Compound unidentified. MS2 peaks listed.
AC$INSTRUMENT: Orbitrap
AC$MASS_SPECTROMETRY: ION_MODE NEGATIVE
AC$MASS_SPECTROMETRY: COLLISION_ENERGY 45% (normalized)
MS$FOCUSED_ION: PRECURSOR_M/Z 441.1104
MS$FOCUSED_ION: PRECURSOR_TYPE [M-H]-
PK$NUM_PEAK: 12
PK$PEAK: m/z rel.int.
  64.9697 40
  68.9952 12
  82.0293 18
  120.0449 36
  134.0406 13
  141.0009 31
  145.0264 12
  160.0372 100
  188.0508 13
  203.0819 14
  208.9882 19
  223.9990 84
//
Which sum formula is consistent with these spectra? C20H21F3N2O4S
Present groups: lactam, sulfonamide, benzene ring, trifluoromethyl
Compound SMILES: C(F)(F)(F)c1ccccc1S(=O)(=O)NCC1CC(=O)N(c2ccc(OCC)cc2)C1
